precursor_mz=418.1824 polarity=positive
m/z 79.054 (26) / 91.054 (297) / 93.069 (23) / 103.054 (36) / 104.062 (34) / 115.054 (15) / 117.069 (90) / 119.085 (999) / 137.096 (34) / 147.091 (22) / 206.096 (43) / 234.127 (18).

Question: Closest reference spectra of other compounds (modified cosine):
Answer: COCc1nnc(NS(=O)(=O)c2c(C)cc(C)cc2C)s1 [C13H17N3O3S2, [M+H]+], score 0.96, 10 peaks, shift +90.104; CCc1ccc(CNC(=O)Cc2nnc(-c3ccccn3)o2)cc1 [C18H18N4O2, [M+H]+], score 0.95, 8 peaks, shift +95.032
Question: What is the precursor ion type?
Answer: [M+H-H2O]+
Question: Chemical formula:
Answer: C26H29NO3S
Question: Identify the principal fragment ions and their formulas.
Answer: 206.096 C15H12N+, 119.085 C9H11+, 117.069 C9H9+, 103.054 C8H7+, 91.054 C7H7+
Question: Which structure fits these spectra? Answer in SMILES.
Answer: Cc1cc(C)c(S(=O)(=O)N2CCCC2C(O)(c2ccccc2)c2ccccc2)c(C)c1
Question: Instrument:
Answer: Orbitrap ID-X
Question: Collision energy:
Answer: NCE 60
